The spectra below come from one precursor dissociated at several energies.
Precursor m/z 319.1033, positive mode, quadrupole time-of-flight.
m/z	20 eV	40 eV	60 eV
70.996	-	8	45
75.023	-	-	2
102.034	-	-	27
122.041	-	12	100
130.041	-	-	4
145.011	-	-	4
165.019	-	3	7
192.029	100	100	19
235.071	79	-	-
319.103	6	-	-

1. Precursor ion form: [M+H]+
2. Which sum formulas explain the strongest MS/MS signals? 235.071 C12H12FN2S+; 192.029 C10H7FNS+
3. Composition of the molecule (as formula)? C15H15FN4OS
4. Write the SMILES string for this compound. Cc1nc(CN(C)Cc2csc(-c3ccccc3F)n2)no1
5. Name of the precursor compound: {[2-(2-fluorophenyl)-1,3-thiazol-4-yl]methyl}(methyl)[(5-methyl-1,2,4-oxadiazol-3-yl)methyl]amine
